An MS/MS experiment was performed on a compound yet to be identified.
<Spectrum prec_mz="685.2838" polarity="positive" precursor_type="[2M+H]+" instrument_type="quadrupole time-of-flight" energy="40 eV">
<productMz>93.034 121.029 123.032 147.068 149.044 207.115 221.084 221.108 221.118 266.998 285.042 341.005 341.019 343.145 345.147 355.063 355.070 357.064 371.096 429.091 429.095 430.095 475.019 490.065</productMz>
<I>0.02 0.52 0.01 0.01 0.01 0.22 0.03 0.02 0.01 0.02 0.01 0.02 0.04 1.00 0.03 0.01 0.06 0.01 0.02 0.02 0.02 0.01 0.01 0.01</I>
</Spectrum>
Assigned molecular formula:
C19H19FN2O3
Can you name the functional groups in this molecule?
amide, phenol, benzene ring, piperazine, aryl fluoride
Annotated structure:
O=C(Cc1ccccc1F)N1CCN(C(=O)c2cccc(O)c2)CC1
